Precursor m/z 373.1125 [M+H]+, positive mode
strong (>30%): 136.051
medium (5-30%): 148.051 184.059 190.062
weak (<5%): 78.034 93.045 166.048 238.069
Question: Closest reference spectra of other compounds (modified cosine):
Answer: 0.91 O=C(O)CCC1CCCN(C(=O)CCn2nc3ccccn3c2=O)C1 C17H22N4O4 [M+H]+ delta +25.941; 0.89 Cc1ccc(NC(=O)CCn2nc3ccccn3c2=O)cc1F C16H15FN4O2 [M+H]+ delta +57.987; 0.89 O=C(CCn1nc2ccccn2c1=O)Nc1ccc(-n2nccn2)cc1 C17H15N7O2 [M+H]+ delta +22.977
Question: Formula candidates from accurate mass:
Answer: C15H15F3N4O4 (+1.8 ppm), C14H26Cl2N2O3S (+3.0 ppm), C12H22ClFN4O4S (+4.8 ppm); 130 CHNOPSFCl formulas within 10 ppm
Question: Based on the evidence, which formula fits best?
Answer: C15H15F3N4O4
Question: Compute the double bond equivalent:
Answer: 9
Question: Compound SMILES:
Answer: O=C(O)C1CN(C(=O)CCn2nc3ccccn3c2=O)CC1C(F)(F)F
Question: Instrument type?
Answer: Bruker timsTOF Pro 2
Question: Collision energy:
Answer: 40 eV
Question: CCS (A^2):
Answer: 178.8
